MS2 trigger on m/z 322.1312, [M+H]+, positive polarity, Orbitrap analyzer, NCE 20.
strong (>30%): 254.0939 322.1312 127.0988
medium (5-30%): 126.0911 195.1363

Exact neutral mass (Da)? 321.1244. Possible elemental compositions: C13H24Cl2F3N (+0.4 ppm), C16H20ClN3O2 (-1.5 ppm), C11H20ClF4N3O (+2.6 ppm); 22 CHNOPSFCl formulas within 5 ppm. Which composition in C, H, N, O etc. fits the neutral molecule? C16H20ClN3O2. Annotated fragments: 254.0939 C13H17ClNO2+, 195.1363 C10H17N3O+, 127.0988 C7H13NO+, 126.0911 C7H12NO+. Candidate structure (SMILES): CC(C)(Oc1ccc(Cl)cc1)C(=O)NCCCn1ccnc1.
